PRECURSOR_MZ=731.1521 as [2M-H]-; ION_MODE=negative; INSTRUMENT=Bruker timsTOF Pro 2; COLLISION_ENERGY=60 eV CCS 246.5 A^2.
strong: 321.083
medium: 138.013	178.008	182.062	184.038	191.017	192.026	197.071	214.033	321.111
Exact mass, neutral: 366.0787. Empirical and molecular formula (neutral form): C18H14N4O3S. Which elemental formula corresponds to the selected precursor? C36H27N8O6S2-. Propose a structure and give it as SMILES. O=C(O)C1Cc2ccccc2CN1C(=O)c1csc(-c2ncccn2)n1.
